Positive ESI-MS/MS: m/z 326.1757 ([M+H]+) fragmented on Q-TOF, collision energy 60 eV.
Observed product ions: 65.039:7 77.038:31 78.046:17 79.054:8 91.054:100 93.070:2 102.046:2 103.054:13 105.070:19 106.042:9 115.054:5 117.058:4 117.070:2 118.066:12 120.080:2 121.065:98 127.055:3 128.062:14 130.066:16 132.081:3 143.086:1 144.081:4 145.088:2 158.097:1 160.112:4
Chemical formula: C20H23NO3. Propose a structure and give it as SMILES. C(C(=O)N1CC(C)OC(c2ccccc2)C1)c1cccc(OC)c1. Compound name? 2-(3-methoxyphenyl)-1-(2-methyl-6-phenylmorpholin-4-yl)ethan-1-one.
